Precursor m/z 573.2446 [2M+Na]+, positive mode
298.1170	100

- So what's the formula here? C14H17N3O3
- Main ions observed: 298.1170 C14H17N3NaO3+
- RDBE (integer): 8
- MS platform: Bruker timsTOF Pro 2
- Energy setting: 40 eV
- CCS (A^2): 245.1
